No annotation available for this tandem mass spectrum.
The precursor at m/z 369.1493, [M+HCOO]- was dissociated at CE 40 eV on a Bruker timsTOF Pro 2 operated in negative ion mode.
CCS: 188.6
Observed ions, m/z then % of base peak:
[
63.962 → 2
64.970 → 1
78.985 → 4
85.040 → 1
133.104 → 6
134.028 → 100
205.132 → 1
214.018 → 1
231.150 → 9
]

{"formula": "C16H24N2O3S", "smiles": "Cc1cc(C)c(CCNC(=O)N2CCS(=O)(=O)CC2)c(C)c1", "name": "1,1-dioxo-N-[2-(2,4,6-trimethylphenyl)ethyl]-1lambda6-thiomorpholine-4-carboxamide"}
